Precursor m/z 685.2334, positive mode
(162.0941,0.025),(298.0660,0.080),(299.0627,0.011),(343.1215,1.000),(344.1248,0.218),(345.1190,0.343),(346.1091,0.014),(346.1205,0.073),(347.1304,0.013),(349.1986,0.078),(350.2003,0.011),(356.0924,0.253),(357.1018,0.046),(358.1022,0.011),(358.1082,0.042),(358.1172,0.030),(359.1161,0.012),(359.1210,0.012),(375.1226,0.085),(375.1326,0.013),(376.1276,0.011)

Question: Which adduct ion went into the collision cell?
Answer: [2M+H]+
Question: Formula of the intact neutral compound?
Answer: C19H19ClN2O2
Question: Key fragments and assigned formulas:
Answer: 343.1215 C19H20ClN2O2+
Question: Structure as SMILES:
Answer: CN(C)C(=O)c1ccc2c(c1)CCN2C(=O)Cc1ccc(Cl)cc1
Question: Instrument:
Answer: Bruker timsTOF Pro 2
Question: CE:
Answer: 40 eV
Question: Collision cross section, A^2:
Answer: 255.3
